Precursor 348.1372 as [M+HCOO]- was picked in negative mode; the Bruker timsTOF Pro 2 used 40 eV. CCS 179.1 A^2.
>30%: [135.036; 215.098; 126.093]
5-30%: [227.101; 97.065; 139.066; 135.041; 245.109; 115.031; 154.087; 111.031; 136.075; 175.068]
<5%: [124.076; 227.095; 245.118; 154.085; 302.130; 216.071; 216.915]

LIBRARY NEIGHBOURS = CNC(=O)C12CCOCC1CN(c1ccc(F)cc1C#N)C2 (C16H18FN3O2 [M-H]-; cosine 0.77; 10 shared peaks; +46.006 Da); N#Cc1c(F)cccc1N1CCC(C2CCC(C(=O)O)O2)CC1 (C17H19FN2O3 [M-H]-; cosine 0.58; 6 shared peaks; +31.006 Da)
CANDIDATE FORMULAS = C16H18FN3O2 (+2.3 ppm), C8H22FN5O4S (+4.4 ppm), C11H24F2NO4P (-6.9 ppm), C12H24ClF2NO3 (-7.5 ppm); 27 CHNOPSFCl formulas within 10 ppm
FORMULA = C16H18FN3O2
FRAGMENTS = 245.109 C14H14FN2O-, 227.101 C14H12FN2-, 215.098 C13H12FN2-, 154.087 C8H12NO2-, 135.036 C7H4FN2-, 126.093 C7H12NO-, 111.031 C5H5NO2-, 97.065 C6H9O-
SMILES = CNC(=O)C12CCOCC1CN(c1cccc(F)c1C#N)C2
